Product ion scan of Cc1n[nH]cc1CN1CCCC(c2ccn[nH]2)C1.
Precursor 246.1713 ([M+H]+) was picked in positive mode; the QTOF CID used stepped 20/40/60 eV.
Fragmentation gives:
152.1188 <100>
95.0610 <61>
246.1719 <17>
81.0455 <9>
123.0924 <8>
83.0611 <6>
70.0660 <4>
135.0923 <4>
150.1030 <3>
68.0504 <2>
CCS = 157.2
